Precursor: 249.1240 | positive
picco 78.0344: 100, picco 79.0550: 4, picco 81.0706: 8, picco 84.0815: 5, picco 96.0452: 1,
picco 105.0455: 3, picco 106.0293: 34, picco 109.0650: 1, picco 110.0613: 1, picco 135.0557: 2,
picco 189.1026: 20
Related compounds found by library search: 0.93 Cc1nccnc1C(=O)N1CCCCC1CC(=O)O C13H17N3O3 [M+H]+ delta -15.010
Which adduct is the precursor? [M+H]+
neutral_monoisotopic_mass: 248.1161
Assigned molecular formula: C13H16N2O3
Putative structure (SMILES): O=C(O)CC1CCCCN1C(=O)c1ccccn1
Identity: 2-[1-(pyridine-2-carbonyl)piperidin-2-yl]acetic acid
Instrument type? Bruker timsTOF Pro 2
Energy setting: 40 eV
CCS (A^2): 152.7
